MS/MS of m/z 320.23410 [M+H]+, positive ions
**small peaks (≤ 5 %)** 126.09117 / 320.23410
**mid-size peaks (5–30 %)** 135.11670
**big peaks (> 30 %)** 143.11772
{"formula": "C18H29N3O2", "class": "N-acylpiperidines", "smiles": "N(C(=O)NC12CC3CC(CC(C3)C1)C2)C1CCN(C(C)=O)CC1", "instrument": "Orbitrap ID-X", "collision_energy": "NCE 15%"}
